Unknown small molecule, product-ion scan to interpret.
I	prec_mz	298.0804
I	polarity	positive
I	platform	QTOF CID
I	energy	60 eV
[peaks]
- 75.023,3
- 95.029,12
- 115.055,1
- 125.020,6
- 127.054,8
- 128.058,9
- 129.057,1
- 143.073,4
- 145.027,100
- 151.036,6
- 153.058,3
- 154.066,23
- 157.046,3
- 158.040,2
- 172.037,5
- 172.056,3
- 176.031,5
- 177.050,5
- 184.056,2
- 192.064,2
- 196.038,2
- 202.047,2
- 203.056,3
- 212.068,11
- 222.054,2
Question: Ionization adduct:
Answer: [M+H]+
Question: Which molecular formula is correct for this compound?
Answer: C13H10F3N3O2
Question: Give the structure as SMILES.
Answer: O=C(O)c1nnn(-c2cccc(C(F)(F)F)c2)c1C1CC1
